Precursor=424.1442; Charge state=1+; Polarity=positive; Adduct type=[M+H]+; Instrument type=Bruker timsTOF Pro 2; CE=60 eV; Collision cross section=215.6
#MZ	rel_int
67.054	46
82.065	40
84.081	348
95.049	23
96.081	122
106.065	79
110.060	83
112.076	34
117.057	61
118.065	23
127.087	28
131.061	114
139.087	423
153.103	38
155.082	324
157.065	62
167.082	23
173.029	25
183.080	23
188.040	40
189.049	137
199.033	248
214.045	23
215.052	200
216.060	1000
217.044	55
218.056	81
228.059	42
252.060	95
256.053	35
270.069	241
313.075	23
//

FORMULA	C21H21N5O3S
SMILES	C1CCCC12NC(=O)N(CCC(=O)Nc1ccc(-c3cn4ccsc4n3)cc1)C2=O
